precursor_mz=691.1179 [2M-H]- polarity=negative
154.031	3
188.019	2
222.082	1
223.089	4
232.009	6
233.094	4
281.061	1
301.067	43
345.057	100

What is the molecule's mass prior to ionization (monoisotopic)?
346.0635
What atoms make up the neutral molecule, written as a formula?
C13H15FN2O6S
Degrees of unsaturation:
7
Give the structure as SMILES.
CS(=O)(=O)Nc1cc(C(=O)N2CCOCC2C(=O)O)ccc1F
Instrument:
Bruker timsTOF Pro 2
Collision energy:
stepped 20/40/60 eV
CCS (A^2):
236.6
